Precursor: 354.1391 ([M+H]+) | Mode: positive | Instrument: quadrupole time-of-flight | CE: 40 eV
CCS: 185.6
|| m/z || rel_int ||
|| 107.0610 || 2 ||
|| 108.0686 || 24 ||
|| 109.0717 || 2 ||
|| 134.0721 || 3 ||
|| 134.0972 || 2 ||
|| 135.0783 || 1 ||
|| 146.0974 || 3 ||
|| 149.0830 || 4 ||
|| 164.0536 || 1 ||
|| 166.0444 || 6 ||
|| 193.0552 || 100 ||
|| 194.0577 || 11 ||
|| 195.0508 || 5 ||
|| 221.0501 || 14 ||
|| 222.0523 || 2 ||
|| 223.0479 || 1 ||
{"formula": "C18H19N5OS", "smiles": "c1(C)cc(C)n2c(SCC(=O)N3c4ccccc4CC3C)nnc2n1"}
